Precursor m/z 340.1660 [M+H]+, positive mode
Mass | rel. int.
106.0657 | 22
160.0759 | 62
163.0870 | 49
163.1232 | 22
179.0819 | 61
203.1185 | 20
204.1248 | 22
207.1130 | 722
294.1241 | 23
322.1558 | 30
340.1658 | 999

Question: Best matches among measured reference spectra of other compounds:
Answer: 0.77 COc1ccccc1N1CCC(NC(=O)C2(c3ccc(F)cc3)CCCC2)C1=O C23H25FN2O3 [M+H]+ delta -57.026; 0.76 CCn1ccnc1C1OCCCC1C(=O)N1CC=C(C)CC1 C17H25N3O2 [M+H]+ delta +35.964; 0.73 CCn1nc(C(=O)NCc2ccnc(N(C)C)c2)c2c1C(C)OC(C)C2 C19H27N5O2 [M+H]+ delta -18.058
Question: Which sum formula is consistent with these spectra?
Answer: C19H21N3O3
Question: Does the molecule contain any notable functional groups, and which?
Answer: carboxylic acid; lactam; tertiary amine; benzene ring; pyridine
Question: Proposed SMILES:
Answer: C1CC(N(CC)Cc2ncccc2C(=O)O)C(=O)N1c1ccccc1
Question: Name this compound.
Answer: 2-{[ethyl(2-oxo-1-phenylpyrrolidin-3-yl)amino]methyl}pyridine-3-carboxylic acid
Question: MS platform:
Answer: Bruker timsTOF Pro 2
Question: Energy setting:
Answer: 20 eV
Question: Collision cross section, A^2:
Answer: 180.4
